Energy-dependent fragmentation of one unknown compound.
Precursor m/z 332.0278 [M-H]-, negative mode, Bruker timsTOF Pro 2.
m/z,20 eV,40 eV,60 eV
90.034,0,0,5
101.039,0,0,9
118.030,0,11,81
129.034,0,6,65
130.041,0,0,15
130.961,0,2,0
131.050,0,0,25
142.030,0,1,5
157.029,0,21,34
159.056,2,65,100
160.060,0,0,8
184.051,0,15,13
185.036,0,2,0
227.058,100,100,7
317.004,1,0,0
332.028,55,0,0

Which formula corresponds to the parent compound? C13H11N5O2S2. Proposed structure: CSc1nnc(NC(=O)c2cc(-c3ccccc3O)n[nH]2)s1.
